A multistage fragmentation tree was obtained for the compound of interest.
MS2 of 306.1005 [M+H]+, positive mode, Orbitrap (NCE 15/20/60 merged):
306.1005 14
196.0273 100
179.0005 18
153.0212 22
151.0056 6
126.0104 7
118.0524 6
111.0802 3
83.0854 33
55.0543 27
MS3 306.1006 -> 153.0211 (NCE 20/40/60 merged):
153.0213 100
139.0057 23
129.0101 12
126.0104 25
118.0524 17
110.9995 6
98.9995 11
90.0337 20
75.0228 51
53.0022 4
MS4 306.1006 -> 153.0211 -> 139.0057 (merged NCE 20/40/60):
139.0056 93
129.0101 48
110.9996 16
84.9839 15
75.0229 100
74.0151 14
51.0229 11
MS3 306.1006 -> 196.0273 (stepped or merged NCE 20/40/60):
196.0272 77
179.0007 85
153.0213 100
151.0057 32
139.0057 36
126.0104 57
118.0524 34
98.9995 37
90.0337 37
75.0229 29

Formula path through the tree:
C15H17ClN3O2+ -(C8H11NO2)-> C7H6ClN2+ -(CH2)-> C6H4ClN2+
C15H17ClN3O2+ -(C7H10O)-> C8H7ClN3O+
Which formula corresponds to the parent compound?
C15H16ClN3O2
Give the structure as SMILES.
O=C(Nc1nnc(-c2ccccc2Cl)o1)C1CCCCC1
State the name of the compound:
N-[5-(2-chlorophenyl)-1,3,4-oxadiazol-2-yl]cyclohexanecarboxamide
